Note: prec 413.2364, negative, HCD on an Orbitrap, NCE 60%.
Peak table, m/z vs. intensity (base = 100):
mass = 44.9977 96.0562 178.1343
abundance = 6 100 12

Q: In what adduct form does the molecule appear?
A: [M+HCOO]-
Q: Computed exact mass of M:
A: 368.2388
Q: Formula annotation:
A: C19H30F2N4O
Q: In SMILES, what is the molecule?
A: Cc1cn(C2CCCCC2)nc1NC(=O)NC(C)C1CCC(F)(F)CC1
